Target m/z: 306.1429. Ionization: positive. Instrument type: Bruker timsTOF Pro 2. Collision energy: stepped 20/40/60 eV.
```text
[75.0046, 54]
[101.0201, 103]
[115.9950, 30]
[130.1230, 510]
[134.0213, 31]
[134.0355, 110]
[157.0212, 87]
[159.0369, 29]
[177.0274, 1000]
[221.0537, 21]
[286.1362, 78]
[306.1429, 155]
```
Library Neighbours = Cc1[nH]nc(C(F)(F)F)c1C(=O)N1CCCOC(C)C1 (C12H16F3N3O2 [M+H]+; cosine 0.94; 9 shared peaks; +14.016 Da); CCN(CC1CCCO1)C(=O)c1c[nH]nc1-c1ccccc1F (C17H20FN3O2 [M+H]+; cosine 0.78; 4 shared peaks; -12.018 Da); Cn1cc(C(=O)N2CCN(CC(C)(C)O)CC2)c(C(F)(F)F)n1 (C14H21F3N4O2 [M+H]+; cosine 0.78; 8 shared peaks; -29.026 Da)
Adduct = [M+H]+
Neutral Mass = 305.1351
Candidate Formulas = C13H18F3N3O2 (+1.7 ppm), C9H20N7O3P (-3.0 ppm), C8H19ClF3N7 (+4.5 ppm), C19H16FN3 (+9.2 ppm), C12H24N3O2PS (+9.6 ppm); 25 CHNOPSFCl formulas within 10 ppm
Formula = C13H18F3N3O2
Neutral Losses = FH (hydrogen fluoride) to 286.1362
Smiles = CCCC1CN(C(=O)c2c(C(F)(F)F)n[nH]c2C)CCO1
